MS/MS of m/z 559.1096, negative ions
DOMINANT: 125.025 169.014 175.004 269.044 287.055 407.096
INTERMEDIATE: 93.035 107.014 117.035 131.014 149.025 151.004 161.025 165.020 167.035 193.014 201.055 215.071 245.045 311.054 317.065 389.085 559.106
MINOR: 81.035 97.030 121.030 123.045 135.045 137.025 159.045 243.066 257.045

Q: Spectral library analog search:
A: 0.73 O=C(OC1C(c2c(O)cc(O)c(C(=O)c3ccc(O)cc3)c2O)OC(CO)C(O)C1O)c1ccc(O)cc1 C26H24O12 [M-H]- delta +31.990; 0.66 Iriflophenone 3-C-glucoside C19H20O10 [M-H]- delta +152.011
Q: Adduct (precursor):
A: [M-H]-
Q: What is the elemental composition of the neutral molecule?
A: C26H24O14
Q: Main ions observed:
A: 287.055 C15H11O6-, 169.014 C7H5O5-, 125.025 C6H5O3-
Q: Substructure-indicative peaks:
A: 169.014 = gallate
Q: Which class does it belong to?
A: Organic oxygen compounds > Organooxygen compounds > Carbohydrates and carbohydrate conjugates
Q: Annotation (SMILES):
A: O=C(OC1C(c2c(O)cc(O)c(C(=O)c3ccc(O)cc3)c2O)OC(CO)C(O)C1O)c1cc(O)c(O)c(O)c1
Q: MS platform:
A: Orbitrap ID-X
Q: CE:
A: stepped or merged NCE 20/30/60
